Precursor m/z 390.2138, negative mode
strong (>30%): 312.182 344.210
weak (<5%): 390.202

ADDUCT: [M+HCOO]-
FORMULA: C18H27N5O2
FRAGMENTS: 344.210 C18H26N5O2-; 312.182 C17H22N5O-
RDBE: 8
SMILES: COC1CC(CNC(=O)C(C)=C2CCCC2)N(c2cc(N)ncn2)C1
NAME: N-{[(2R,4R)-1-(6-aminopyrimidin-4-yl)-4-methoxypyrrolidin-2-yl]methyl}-2-cyclopentylidenepropanamide
INSTRUMENT: Bruker timsTOF Pro 2
COLLISION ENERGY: 20 eV
CCS: 198.4
